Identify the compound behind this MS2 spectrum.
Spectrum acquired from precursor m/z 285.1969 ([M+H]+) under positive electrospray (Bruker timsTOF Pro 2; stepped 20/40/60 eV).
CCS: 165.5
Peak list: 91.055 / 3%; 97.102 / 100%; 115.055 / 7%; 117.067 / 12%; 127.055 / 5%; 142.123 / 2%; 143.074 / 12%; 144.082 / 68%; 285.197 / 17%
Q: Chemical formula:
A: C18H24N2O
Q: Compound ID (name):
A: 1-ethyl-N-[2-(1H-indol-3-yl)ethyl]cyclopentane-1-carboxamide
Q: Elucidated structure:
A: C1CCC(CC)(C(=O)NCCc2c[nH]c3ccccc23)C1
